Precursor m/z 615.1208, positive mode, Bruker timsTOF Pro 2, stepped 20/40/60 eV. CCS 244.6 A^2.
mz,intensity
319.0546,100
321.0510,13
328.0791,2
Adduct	[2M+Na]+
Formula	C13H16N2O2S2
